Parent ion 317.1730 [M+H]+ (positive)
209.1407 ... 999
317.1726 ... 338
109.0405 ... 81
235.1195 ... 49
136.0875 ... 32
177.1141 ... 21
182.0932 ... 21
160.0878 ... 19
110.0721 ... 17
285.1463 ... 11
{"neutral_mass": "316.1648", "formula": "C15H20N6O2", "rdbe": "9", "groups": "amide, methoxy, pyrrolidine, pyrazole", "smiles": "COC1CC(c2nc(C3CC3)n[nH]2)N(C(=O)c2cn[nH]c2C)C1", "instrument": "Bruker timsTOF Pro 2", "collision_energy": "20 eV", "ccs": "177.1"}
